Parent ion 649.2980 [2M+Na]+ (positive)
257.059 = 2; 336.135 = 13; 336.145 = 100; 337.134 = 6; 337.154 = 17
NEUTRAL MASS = 313.1539
FORMULA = C16H19N5O2
PRECURSOR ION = C32H38N10NaO4+
INSTRUMENT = Bruker timsTOF Pro 2
COLLISION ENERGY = 40 eV
CCS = 244.2
